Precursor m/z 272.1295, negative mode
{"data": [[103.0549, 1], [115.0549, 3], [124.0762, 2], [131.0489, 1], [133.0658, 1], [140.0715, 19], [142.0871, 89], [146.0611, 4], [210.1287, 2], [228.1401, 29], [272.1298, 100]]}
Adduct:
[M-H]-
Exact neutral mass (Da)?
273.1365
Predicted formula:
C16H19NO3
RDBE:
8
Anyone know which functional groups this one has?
carboxylic acid, amide, benzene ring, piperidine
Which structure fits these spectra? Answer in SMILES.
CC1CC(C(=O)O)CCN1C(=O)C1Cc2ccccc21
MS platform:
Bruker timsTOF Pro 2
Collision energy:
20 eV
Collision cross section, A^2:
172.4
